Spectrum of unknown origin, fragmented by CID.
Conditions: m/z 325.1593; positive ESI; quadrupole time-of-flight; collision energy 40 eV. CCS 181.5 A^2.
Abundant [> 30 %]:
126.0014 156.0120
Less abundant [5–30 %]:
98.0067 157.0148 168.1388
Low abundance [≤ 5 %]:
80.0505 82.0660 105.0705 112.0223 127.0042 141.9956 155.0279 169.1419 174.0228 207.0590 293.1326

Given [M+H]+, one obtains M = 325.1593 - 1.0073 = 324.1520 Da.
With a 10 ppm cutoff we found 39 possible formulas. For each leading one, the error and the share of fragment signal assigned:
C14H18F2N6O +3.1 ppm, 67%
C16H24N2O3S +3.9 ppm, 88%
C10H25N6O2PS +7.1 ppm, 87%
C9H21FN8O2S +8.6 ppm, 77%
C16H24N2O3S is favoured by the fragmentation data (+3.9 ppm; RDBE 6).
Explaining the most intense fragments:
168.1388 C10H18NO+, loss of C6H7NO2S
156.0120 C6H6NO2S+, loss of C10H19NO
126.0014 C5H4NOS+, loss of C11H21NO2
98.0067 C4H4NS+, loss of C12H21NO3
Fragment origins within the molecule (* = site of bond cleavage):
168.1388 *N1CCC(C2CCCOC2)CC1
156.0120 *C(=O)c1csc(COC)n1
126.0014 *c1csc(COC)n1
98.0067 *Cc1nc(*)cs1
Answer: C16H24N2O3S, COCc1nc(C(=O)N2CCC(C3CCCOC3)CC2)cs1
